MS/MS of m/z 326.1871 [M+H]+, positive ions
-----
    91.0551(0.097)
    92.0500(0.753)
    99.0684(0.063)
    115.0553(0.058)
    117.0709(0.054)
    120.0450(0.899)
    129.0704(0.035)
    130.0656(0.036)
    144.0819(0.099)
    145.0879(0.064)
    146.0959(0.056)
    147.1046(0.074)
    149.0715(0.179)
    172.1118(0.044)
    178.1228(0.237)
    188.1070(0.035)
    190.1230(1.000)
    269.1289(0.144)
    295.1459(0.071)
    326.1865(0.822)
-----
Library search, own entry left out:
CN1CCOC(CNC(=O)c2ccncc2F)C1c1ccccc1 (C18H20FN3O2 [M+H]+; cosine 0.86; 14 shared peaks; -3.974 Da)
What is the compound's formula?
C19H23N3O2
Deduce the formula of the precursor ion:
C19H24N3O2+
Annotation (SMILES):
Cc1ncccc1C(=O)NCC1OCCN(C)C1c1ccccc1
Instrument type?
Bruker timsTOF Pro 2
Energy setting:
stepped 20/40/60 eV
CCS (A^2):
181.6
